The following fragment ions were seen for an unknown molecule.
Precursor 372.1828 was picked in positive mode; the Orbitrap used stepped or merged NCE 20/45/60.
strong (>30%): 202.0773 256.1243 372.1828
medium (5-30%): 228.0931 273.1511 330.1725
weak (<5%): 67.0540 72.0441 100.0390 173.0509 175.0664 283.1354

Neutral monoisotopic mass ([M+H]+): 372.1828 - 1.0073 = 371.1755 Da
28 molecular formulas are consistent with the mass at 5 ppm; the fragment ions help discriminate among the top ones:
C12H30N5O4PS -0.2 ppm, 97%
C19H22FN5O2 -0.6 ppm, 100%
C13H30ClN5O3S -0.7 ppm, 100%
C20H26N3O2P -2.0 ppm, 100%
C14H25N7O3S +4.2 ppm, 100%
Both C19H22FN5O2 and C20H26N3O2P account for the product ions equally. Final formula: C19H22FN5O2 (-0.6 ppm, RDBE 11).
Assigned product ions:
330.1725 C17H21FN5O+, loss of ketene (C2H2O)
273.1511 C15H18FN4+, loss of C4H5NO2
256.1243 C15H15FN3+, loss of C4H8N2O2
228.0931 C13H11FN3+, loss of C6H12N2O2
202.0773 C11H9FN3+, loss of C8H14N2O2
175.0664 C10H8FN2+, loss of C9H15N3O2
Annotated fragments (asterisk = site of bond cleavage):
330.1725 *NCC(=O)NC1CCN(c2ccc(-c3cccc(F)c3)nn2)CC1
273.1511 *NC1CCN(c2ccc(-c3cccc(F)c3)nn2)CC1
256.1243 *C1CCN(c2ccc(-c3cccc(F)c3)nn2)CC1
175.0664 *c1ccc(-c2cccc(F)c2)nn1
So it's CC(=O)NCC(=O)NC1CCN(c2ccc(-c3cccc(F)c3)nn2)CC1, which fits C19H22FN5O2.
